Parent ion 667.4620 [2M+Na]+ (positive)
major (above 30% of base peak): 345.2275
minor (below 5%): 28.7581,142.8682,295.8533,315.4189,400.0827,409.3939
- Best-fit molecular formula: C17H30N4O2
- What's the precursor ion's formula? C34H60N8NaO4+
- Instrument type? Bruker timsTOF Pro 2
- Which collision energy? 60 eV
- CCS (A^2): 270.5
